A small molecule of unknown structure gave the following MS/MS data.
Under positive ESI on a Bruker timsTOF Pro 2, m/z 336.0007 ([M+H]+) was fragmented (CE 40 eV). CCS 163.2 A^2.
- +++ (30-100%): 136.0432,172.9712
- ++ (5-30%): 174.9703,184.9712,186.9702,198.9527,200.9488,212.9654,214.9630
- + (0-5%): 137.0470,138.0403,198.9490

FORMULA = C10H14BrN3O3S
SMILES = CCS(=O)(=O)N(C)CC(=O)Nc1ccc(Br)cn1
